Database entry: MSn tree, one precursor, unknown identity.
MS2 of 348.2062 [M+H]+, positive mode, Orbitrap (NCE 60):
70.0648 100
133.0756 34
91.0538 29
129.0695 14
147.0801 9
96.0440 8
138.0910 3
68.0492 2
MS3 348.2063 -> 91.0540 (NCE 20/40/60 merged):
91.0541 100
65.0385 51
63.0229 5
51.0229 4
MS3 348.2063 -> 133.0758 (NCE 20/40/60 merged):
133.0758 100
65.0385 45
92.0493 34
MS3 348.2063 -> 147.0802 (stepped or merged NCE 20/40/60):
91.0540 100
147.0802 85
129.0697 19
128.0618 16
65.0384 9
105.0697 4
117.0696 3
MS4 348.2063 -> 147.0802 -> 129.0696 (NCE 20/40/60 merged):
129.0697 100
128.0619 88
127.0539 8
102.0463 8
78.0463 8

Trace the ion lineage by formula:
C22H26N3O+ -(C15H19N3O)-> C7H7+
C22H26N3O+ -(C14H17NO)-> C8H9N2+
C22H26N3O+ -(C12H15N3)-> C10H11O+ -(H2O)-> C10H9+
Chemical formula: C22H25N3O
Structure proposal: Cc1nc2ccccc2n1C1CCN(C(=O)CCCc2ccccc2)C1
